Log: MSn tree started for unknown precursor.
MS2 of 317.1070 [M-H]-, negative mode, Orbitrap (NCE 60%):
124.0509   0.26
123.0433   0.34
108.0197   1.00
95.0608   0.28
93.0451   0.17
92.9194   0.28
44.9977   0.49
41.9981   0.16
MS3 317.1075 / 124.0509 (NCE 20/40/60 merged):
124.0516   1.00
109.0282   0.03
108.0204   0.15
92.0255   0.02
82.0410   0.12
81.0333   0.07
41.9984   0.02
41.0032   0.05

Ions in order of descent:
C15H17N4O2S-, minus C10H11NOS gives C5H6N3O-
Q: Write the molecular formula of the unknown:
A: C15H18N4O2S
Q: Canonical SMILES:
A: CC(=O)Nc1cnn(C2CCN(C(=O)c3cc(C)cs3)C2)c1
